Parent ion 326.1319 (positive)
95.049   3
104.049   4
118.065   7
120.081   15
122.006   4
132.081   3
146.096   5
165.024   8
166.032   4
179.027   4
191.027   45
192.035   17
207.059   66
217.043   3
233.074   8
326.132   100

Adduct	[M+H]+
Formula	C18H19N3OS
Fragments	233.074 C12H13N2OS+, 207.059 C10H11N2OS+, 192.035 C9H8N2OS+, 191.027 C9H7N2OS+, 120.081 C8H10N+
Rdbe	11
Groups	methoxy; aniline nitrogen; benzene ring; piperazine; thiazole
Smiles	COc1cccc2sc(N3CCN(c4ccccc4)CC3)nc12
Instrument	Orbitrap ID-X, MSn scans merged into one pseudo-MS2
Collision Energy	stepped or merged NCE 20/40/45/60
